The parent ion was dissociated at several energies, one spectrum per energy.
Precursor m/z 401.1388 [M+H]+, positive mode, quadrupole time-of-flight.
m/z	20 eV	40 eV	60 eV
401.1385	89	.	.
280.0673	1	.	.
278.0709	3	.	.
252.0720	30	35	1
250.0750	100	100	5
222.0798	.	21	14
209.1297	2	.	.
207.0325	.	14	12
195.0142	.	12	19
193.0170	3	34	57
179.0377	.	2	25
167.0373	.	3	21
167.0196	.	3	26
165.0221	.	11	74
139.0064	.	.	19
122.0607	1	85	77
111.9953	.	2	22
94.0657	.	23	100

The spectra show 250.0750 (C12H13ClN3O+) as the strongest signal at low energy, with 94.0657 (C6H8N+) taking its place at high energy.
{"fragments": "250.0750 C12H13ClN3O+; 222.0798 C11H13ClN3+; 207.0325 C10H8ClN2O+; 193.0170 C9H6ClN2O+; 167.0373 C8H8ClN2+; 165.0221 C8H6ClN2+; 122.0607 C7H8NO+; 94.0657 C6H8N+", "formula": "C20H21ClN4O3", "smiles": "c1cccc(OC)c1NC(=O)CN(CC)Cc1cc(=O)n2cc(Cl)ccc2n1"}
